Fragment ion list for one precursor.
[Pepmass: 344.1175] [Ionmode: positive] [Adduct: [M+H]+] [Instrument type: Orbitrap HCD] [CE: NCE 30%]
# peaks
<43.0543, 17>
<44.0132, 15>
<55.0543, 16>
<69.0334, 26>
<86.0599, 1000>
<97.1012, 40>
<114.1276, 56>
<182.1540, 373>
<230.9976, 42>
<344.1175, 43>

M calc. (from [M+H]+): 344.1175 - 1.0073 = 343.1102 Da
formula_candidates=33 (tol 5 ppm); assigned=C17H23Cl2NO2; error=-1.1 ppm; rdbe=6
Fragment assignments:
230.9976 C10H9Cl2O2+, loss of C7H15N
182.1540 C11H20NO+, loss of C6H4Cl2O
114.1276 C7H16N+, loss of C10H8Cl2O2
97.1012 C7H13+, loss of C10H11Cl2NO2
86.0599 C4H8NO+, loss of C13H16Cl2O
Assign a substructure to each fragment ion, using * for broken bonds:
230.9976 *C(=O)CCCOc1ccc(Cl)cc1Cl
182.1540 *CCCC(=O)NC1CCCCCC1
114.1276 *NC1CCCCCC1
97.1012 *C1CCCCCC1
We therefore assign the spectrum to O=C(CCCOc1ccc(Cl)cc1Cl)NC1CCCCCC1, a compound of formula C17H23Cl2NO2.
